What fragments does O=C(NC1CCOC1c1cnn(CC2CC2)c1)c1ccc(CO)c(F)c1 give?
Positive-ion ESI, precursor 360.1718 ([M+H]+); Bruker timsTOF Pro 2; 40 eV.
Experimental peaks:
(97.045, 3) (107.029, 9) (109.045, 3) (119.061, 2) (125.040, 3) (136.087, 6) (149.073, 2) (153.035, 100)
